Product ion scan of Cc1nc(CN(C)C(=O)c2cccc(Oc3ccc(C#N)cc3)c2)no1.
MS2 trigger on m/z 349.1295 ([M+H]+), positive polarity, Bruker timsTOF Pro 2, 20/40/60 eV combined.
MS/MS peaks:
(115.055,23)
(139.055,137) [C11H7+]
(140.050,300)
(166.066,558) [C12H8N+]
(193.052,28)
(194.060,114) [C13H8NO+]
(222.056,999) [C14H8NO2+]
(307.120,21) [C17H15N4O2+]
(349.131,43) [C19H17N4O3+]
